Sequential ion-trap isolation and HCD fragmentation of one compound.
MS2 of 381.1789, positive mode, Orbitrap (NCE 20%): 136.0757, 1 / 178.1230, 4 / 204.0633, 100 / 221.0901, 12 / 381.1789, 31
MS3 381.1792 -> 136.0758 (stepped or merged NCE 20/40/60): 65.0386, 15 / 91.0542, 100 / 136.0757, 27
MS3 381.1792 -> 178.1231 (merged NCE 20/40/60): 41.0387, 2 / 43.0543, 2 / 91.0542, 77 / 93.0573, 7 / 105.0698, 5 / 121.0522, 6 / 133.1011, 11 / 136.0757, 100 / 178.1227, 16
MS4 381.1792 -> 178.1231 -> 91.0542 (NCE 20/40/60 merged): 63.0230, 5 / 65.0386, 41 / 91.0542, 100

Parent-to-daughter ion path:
C20H24F3N2O2+ -(C12H14F3NO)-> C8H10NO+
C20H24F3N2O2+ -(C9H8F3NO)-> C11H16NO+ -(C4H9NO)-> C7H7+
adduct: [M+H]+
formula: C20H23F3N2O2
smiles: c1cc(C(C)C)ccc1CC(=O)NC(C)c1ccc(OCC(F)(F)F)cn1
